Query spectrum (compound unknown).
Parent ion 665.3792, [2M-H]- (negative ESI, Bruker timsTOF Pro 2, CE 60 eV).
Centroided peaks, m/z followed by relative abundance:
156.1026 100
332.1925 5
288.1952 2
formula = C19H27NO4
smiles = COc1cccc(C(C)CC(=O)N2CCCCC2CCC(=O)O)c1
